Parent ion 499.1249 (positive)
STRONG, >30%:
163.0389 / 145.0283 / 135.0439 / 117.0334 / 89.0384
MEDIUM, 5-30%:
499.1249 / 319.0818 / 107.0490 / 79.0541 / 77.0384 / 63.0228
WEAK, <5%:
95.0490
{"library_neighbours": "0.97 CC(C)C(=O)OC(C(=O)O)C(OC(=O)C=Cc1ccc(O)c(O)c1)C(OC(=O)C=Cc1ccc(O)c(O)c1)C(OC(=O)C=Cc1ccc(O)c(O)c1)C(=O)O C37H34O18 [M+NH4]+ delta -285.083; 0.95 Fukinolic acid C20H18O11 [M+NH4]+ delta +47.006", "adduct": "[M+H-H2O]+", "formula": "C25H24O12", "fragments": "163.0389 C9H7O3+; 145.0283 C9H5O2+; 135.0439 C8H7O2+; 117.0334 C8H5O+; 89.0384 C7H5+", "class": "Alcohols and polyols", "smiles": "O=C(C=Cc1ccc(O)c(O)c1)OC1CC(O)(C(=O)O)CC(OC(=O)C=Cc2ccc(O)c(O)c2)C1O", "name": "Dicaffeoylquinic acid", "main_family": "Asteraceae", "instrument": "Orbitrap ID-X, MSn scans merged into one pseudo-MS2", "collision_energy": "merged NCE 20/30/40/60"}
